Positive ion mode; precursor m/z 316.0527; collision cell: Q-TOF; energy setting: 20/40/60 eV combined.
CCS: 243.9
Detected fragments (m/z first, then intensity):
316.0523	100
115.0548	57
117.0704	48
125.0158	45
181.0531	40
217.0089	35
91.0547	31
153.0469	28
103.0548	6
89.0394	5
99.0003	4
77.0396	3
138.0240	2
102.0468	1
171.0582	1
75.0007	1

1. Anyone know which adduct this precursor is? [M+H]+
2. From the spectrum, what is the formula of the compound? C12H14ClN3O3S
3. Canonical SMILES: c1(NS(=O)(=O)c2cc(C(C)C)ccc2Cl)nnc(C)o1
4. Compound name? 2-chloro-N-(5-methyl-1,3,4-oxadiazol-2-yl)-5-(propan-2-yl)benzene-1-sulfonamide
